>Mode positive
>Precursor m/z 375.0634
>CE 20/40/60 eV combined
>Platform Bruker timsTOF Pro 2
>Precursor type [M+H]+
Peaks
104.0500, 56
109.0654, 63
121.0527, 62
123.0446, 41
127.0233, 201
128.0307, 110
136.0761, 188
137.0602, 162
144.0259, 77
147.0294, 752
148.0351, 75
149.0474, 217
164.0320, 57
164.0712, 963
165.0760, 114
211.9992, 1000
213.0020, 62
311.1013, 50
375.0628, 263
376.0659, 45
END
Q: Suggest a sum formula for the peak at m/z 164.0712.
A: C9H10NO2+
Q: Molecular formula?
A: C15H13F3N2O4S
Q: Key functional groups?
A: methoxy; aniline nitrogen; sulfonamide; benzene ring; pyridine; trifluoromethyl
Q: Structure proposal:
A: COc1ccc2c(c1)N(S(=O)(=O)c1ccc(C(F)(F)F)nc1)CCO2
